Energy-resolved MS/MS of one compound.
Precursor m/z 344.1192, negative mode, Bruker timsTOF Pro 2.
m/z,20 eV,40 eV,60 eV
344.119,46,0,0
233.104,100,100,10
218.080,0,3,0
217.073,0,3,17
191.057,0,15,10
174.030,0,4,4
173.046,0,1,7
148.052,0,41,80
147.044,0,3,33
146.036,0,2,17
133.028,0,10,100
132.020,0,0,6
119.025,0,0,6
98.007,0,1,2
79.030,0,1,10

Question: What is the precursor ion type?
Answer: [M-H]-
Question: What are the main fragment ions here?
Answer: 233.104 C11H13N4O2-, 217.073 C10H9N4O2-, 191.057 C8H7N4O2-, 148.052 C7H6N3O-, 146.036 C7H4N3O-
Question: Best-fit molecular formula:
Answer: C16H19N5O2S
Question: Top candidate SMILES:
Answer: CC(C)N(CCc1nccs1)C(=O)c1cnc2c(cnn2C)c1O
